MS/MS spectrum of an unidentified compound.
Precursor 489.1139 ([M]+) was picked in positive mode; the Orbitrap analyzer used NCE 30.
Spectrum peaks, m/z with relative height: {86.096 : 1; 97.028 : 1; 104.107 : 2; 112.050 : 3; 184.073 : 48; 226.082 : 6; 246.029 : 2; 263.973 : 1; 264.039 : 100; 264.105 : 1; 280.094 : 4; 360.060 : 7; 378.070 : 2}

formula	C14H27N4O11P2+
groups	alcohol; quaternary ammonium; phosphate; pyrimidine
name	CDP-choline
smiles	C[N+](C)(C)CCOP(=O)(O)OP(=O)(O)OCC1OC(n2ccc(N)nc2=O)C(O)C1O
reported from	Homo sapiens, Caenorhabditis elegans
